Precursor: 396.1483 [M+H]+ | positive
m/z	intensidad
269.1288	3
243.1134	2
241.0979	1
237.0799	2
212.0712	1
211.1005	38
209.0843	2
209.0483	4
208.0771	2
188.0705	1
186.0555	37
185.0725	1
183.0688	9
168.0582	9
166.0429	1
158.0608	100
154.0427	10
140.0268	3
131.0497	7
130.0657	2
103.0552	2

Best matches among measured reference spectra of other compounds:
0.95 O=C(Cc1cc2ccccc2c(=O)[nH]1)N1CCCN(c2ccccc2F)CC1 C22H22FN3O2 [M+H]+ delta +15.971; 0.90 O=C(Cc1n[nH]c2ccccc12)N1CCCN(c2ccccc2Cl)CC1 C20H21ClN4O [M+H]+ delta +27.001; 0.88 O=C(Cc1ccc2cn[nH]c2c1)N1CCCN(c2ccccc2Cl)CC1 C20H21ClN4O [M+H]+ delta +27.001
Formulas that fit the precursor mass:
C13H24ClFN7O2P (+2.2 ppm), C22H22ClN3O2 (+2.5 ppm), C11H21F4N5O6 (-4.5 ppm), C17H25N5O2S2 (-10.0 ppm); 124 CHNOPSFCl formulas within 10 ppm
Suggest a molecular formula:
C22H22ClN3O2
Hydrogen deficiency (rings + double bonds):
13
Structure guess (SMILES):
c1cccc2cc(CC(=O)N3CCCN(c4ccccc4Cl)CC3)[nH]c(=O)c12
Proper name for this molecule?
3-{2-[4-(2-chlorophenyl)-1,4-diazepan-1-yl]-2-oxoethyl}-1,2-dihydroisoquinolin-1-one
Which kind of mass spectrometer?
Bruker timsTOF Pro 2
Collision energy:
40 eV
Collision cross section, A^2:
190.0
